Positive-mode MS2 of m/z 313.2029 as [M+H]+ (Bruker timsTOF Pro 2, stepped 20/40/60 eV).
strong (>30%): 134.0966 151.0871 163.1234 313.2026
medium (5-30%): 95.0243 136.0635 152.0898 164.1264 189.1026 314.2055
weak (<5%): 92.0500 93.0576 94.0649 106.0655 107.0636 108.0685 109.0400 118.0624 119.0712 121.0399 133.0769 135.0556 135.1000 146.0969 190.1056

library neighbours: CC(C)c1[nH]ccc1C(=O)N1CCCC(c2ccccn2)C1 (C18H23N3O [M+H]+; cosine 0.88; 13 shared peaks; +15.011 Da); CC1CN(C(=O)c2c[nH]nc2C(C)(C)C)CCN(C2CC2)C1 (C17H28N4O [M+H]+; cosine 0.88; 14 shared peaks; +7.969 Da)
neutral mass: 312.1950
candidate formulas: C18H24N4O (+2.0 ppm), C17H28O5 (+6.2 ppm), C14H30ClFN2O2 (-7.6 ppm); 20 CHNOPSFCl formulas within 10 ppm
formula: C18H24N4O
precursor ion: C18H25N4O+
fragments: 163.1234 C10H15N2+; 151.0871 C8H11N2O+; 134.0966 C9H12N+
smiles: C(=O)(c1c[nH]nc1C(C)(C)C)N1CCCC(c2ccccn2)C1
name: 2-[1-(3-tert-butyl-1H-pyrazole-4-carbonyl)piperidin-3-yl]pyridine
